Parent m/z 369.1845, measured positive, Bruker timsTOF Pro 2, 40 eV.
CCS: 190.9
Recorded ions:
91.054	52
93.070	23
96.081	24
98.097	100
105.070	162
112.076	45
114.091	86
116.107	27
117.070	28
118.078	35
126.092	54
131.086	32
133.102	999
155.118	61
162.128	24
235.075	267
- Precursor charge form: [M+H]+
- Neutral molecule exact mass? 368.1770
- The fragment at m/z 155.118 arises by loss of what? C10H14O3S
- Which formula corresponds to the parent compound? C18H28N2O4S
- Deduced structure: Cc1cc(C)c(C)c(S(=O)(=O)NCC(=O)N2CC(C)OC(C)C2)c1C
- Give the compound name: N-[2-(2,6-dimethylmorpholin-4-yl)-2-oxoethyl]-2,3,5,6-tetramethylbenzene-1-sulfonamide
